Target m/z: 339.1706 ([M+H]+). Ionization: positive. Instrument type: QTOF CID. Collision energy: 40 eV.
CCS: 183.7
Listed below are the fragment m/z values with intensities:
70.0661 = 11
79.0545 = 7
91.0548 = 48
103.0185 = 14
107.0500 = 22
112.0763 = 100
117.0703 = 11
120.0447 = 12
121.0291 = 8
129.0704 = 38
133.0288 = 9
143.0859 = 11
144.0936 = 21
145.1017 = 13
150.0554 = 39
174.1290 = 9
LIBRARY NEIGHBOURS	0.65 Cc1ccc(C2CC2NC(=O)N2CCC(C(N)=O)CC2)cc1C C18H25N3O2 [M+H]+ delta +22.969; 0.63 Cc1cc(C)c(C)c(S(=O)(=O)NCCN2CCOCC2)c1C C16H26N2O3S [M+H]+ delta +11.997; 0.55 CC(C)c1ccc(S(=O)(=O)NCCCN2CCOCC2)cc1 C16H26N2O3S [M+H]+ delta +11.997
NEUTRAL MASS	338.1630
FORMULA	C20H22N2O3
PRECURSOR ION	C20H23N2O3+
GROUPS	amide, benzene ring, pyrrolidine
SMILES	NC(=O)c1ccc(OCC(=O)N2CCCC2Cc2ccccc2)cc1
